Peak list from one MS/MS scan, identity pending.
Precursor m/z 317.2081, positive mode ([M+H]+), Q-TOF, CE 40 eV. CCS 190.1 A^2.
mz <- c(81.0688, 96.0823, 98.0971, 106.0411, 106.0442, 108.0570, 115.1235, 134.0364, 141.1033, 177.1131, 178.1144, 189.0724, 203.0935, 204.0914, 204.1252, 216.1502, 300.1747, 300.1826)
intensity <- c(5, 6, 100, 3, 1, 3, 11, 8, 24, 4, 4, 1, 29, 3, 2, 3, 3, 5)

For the [M+H]+ case the neutral comes to 317.2081 - 1.0073 = 316.2008 Da.
16 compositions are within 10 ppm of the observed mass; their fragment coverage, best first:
C16H24N6O -1.1 ppm, 92%
C15H28N2O5 +3.2 ppm, 86%
C13H25FN6O2 -4.7 ppm, 80%
C14H29N4O2P -6.3 ppm, 79%
Note: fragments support C16H24N6O best. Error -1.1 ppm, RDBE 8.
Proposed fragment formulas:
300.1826 C16H22N5O+, loss of ammonia (H3N)
203.0935 C10H11N4O+, loss of C6H14N2
141.1033 C7H13N2O+, loss of C9H12N4
115.1235 C6H15N2+, loss of C10H10N4O
98.0971 C6H12N+, loss of C10H13N5O
96.0823 C6H10N+, loss of C10H15N5O
81.0688 C6H9+, loss of C10H16N6O
Fragmentation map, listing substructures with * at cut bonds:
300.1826 *CC1CCCCN1C(=O)Nc1ccc2nnc(C(C)C)n2c1
203.0935 *C(=O)Nc1ccc2nnc(C(C)C)n2c1
141.1033 *C(=O)N1CCCCC1CN
115.1235 *N1CCCCC1CN
Verdict: CC(C)c1nnc2ccc(NC(=O)N3CCCCC3CN)cn12 (formula C16H24N6O).
